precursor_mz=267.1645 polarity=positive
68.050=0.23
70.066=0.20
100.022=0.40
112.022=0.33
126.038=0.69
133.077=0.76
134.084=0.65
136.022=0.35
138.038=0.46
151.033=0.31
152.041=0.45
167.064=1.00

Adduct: [M+H]+
Formula: C13H22N4S
Fragments: 167.064 C8H11N2S+, 152.041 C7H8N2S+, 138.038 C7H8NS+, 136.022 C7H6NS+, 100.022 C4H6NS+
Rdbe: 5
Smiles: CN(c1nc(CN2CCC(N)CC2)cs1)C1CC1
Name: 1-({2-[cyclopropyl(methyl)amino]-1,3-thiazol-4-yl}methyl)piperidin-4-amine
Instrument: Bruker timsTOF Pro 2
Collision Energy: 40 eV
Ccs: 163.2
